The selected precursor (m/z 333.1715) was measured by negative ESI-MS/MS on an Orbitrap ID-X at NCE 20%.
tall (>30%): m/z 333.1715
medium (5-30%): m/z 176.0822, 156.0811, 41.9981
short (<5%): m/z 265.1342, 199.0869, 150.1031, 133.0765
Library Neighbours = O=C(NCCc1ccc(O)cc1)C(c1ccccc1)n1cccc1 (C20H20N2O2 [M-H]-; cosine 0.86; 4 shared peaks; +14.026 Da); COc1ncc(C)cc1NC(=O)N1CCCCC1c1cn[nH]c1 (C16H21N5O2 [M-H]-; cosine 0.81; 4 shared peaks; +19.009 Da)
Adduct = [M-H]-
Neutral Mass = 334.1794
Formula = C20H22N4O
Diagnostic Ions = 41.9981 = cyanate
Smiles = O=C(c1ccc(Cc2ccccc2)[nH]1)N1CCCCC1c1ncc[nH]1
